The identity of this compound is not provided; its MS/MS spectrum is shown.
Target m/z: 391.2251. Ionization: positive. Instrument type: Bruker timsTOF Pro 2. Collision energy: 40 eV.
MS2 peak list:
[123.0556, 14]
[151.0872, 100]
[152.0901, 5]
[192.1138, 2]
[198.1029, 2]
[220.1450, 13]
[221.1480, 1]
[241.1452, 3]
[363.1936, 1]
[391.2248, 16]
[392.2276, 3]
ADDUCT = [M+H]+
FORMULA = C22H26N6O
SMILES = CCn1nc(C)c(C(=O)N2CCN(c3ccnc(-c4ccccc4)n3)CC2)c1C
NAME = 4-[4-(1-ethyl-3,5-dimethyl-1H-pyrazole-4-carbonyl)piperazin-1-yl]-2-phenylpyrimidine
